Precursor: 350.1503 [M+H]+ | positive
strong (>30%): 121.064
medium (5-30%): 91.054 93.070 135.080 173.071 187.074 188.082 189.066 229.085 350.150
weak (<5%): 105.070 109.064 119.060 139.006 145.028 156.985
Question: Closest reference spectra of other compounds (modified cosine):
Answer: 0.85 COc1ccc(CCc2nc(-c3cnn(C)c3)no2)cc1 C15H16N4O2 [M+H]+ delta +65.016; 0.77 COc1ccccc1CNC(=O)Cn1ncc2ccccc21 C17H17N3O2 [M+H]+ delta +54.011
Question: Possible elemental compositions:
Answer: C13H24F4NO3P (+0.1 ppm), C9H24FN5O6S (-0.3 ppm), C20H19N3O3 (+1.1 ppm), C14H20N7O2P (+4.0 ppm); 33 CHNOPSFCl formulas within 5 ppm
Question: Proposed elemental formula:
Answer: C20H19N3O3
Question: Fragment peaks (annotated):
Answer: 189.066 C10H9N2O2+; 188.082 C10H10N3O+; 187.074 C10H9N3O+; 173.071 C10H9N2O+; 135.080 C9H11O+; 121.064 C8H9O+; 93.070 C7H9+; 91.054 C7H7+
Question: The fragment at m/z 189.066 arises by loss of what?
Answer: C10H11NO
Question: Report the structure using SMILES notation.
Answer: CCc1nc2cc(-c3noc(CCc4ccccc4OC)n3)ccc2o1
Question: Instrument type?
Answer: Orbitrap ID-X
Question: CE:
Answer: 45% (normalized)
